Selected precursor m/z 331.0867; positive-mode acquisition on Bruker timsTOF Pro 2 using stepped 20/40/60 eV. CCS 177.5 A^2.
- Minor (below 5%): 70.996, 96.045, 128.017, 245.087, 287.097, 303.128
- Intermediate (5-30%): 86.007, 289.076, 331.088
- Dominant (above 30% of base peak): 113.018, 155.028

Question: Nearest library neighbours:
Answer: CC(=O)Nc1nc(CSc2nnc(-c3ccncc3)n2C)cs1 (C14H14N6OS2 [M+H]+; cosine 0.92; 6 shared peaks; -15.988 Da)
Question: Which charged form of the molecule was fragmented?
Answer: [M+H]+
Question: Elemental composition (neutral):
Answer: C15H14N4O3S
Question: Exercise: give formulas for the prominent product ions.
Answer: 289.076 C13H13N4O2S+, 155.028 C6H7N2OS+, 113.018 C4H5N2S+
Question: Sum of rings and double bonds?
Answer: 11
Question: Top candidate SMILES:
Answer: CC(=O)Nc1nc(Cn2c(-c3ccccc3C)noc2=O)cs1
